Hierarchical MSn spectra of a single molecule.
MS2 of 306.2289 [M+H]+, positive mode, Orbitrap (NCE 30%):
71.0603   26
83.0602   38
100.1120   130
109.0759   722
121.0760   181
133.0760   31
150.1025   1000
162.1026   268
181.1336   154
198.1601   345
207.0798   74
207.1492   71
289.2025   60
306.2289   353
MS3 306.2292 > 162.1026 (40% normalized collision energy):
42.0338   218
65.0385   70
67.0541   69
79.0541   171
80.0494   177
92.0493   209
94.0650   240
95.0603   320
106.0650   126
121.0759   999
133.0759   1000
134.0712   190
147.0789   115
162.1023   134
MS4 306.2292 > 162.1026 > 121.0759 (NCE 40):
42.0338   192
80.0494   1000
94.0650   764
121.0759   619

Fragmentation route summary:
C16H28N5O+ -(C7H16N2O)-> C9H12N3+ -(C2H3N)-> C7H9N2+
{"formula": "C16H27N5O", "smiles": "Cn1cncc1C1CN(CC(=O)N2CCCCCC2)CC1N"}
